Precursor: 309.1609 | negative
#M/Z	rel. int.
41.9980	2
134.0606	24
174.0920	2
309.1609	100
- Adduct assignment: [M-H]-
- Formula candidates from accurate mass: C19H22N2O2 (+0.2 ppm), C12H22N8S (-2.1 ppm), C11H26N4O4S (+2.3 ppm); 12 CHNOPSFCl formulas within 5 ppm
- From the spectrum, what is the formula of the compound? C19H22N2O2
- Identify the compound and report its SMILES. c1(C(=O)NC(C)CNC(=O)c2ccccc2C)ccccc1C
- Instrument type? Orbitrap ID-X
- Which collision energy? 20% (normalized)
